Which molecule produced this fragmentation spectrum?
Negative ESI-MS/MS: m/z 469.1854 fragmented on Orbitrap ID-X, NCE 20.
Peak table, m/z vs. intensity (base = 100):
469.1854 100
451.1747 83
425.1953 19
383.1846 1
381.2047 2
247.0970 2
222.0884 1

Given [M-H]-, one obtains M = 469.1854 + 1.0073 = 470.1927 Da.
5 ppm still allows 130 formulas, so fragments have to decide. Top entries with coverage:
C27H31FO4S -0.1 ppm, 100%
C19H27FN6O7 +0.3 ppm, 100%
C20H31N4O7P -0.8 ppm, 100%
C26H30O8 -3.0 ppm, 100%
Rather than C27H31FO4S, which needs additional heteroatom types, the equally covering C26H30O8 is selected (-3.0 ppm, RDBE 12).
Product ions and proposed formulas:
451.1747 C26H27O7-, loss of water (H2O)
425.1953 C25H29O6-, loss of carbon dioxide (CO2)
Fragment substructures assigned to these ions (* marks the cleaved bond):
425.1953 *c1c(O)cc(O)c(Oc2cc(O)cc3cc(CCCCC)oc(=O)c23)c1CCCCC
ID: CCCCCc1cc2cc(O)cc(Oc3c(O)cc(O)c(C(=O)O)c3CCCCC)c2c(=O)o1  FORMULA: C26H30O8
What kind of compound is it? Phenylpropanoids and polyketides / Isocoumarins and derivatives
